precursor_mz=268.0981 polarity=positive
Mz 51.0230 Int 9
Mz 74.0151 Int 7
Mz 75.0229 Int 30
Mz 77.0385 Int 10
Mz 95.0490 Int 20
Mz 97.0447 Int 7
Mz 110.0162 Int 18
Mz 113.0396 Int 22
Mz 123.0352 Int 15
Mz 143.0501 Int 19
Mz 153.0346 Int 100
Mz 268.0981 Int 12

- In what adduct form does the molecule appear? [M+H]+
- Chemical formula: C13H14FNO4
- Ring/double-bond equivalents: 7
- What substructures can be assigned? carboxylic acid, amide, methoxy, benzene ring, pyrrolidine, aryl fluoride
- Top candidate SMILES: COc1cc(C(=O)N2CCC(C(=O)O)C2)ccc1F
- Instrument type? Orbitrap ID-X, MSn scans merged into one pseudo-MS2
- CE: stepped or merged NCE 20/30/40/60
